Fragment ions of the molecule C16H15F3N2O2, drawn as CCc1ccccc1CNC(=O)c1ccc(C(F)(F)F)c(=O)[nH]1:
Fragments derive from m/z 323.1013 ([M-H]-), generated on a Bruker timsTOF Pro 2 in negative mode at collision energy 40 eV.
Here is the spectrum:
strong | 142.0111 [C6H2F2NO-], 162.0170 [C6H3F3NO-]
medium | 94.0103, 114.0159 [C5H2F2N-]
weak | 94.9949, 122.0054
Ion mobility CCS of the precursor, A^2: 177.1
